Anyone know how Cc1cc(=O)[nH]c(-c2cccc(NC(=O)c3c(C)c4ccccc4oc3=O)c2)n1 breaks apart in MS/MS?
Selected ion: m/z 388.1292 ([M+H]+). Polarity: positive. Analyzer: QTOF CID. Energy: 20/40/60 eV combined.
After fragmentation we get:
187.040 100
388.130 24
115.055 22
202.098 7
159.045 6
103.055 6
370.119 5
CCS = 196.3
